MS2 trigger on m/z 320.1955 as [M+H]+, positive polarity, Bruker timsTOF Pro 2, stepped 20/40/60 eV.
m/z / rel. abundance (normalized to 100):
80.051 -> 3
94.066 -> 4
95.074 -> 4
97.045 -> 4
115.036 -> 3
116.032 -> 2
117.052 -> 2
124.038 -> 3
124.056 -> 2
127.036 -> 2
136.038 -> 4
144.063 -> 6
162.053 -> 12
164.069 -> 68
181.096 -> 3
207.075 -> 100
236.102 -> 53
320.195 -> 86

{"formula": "C15H24F3N3O", "smiles": "CC1(C)CN(C(=O)NCC23CNCC2(C(F)(F)F)C3)C1(C)C"}
